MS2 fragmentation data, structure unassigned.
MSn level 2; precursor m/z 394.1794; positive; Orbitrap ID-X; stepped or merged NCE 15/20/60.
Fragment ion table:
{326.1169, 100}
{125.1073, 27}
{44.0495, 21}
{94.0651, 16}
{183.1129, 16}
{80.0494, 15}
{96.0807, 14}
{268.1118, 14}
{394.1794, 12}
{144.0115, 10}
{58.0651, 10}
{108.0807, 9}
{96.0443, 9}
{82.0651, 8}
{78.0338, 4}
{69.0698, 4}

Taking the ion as [M+H]+, the neutral mass is 394.1794 - 1.0073 = 393.1721 Da.
Taking C19H27N3O4S from the 52 candidates at 5 ppm (-0.3 ppm error, RDBE 8).
So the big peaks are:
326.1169 C14H20N3O4S+, loss of C5H8
183.1129 C9H15N2O2+, loss of C10H13NO2S
125.1073 C7H13N2+, loss of C12H15NO4S
96.0807 C6H10N+, loss of C13H18N2O4S
94.0651 C6H8N+, loss of C13H20N2O4S
80.0494 C5H6N+, loss of C14H22N2O4S
44.0495 C2H6N+, loss of C17H22N2O4S
Note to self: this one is CC12CN(C(=O)COC3CCCC3)CC1CN(S(=O)(=O)c1cccnc1)C2, C19H27N3O4S.
